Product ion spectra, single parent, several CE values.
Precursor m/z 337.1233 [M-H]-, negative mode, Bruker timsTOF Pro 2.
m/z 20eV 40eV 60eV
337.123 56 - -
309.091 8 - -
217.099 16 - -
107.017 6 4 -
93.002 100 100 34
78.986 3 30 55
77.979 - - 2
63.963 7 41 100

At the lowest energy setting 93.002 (C2H5O2S-) is the base peak; at the highest, 63.963 (O2S-) is.
- What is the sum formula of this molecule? C16H22N2O4S
- Give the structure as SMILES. CCS(=O)(=O)CCNC(=O)c1ccc(N2CCCCC2=O)cc1
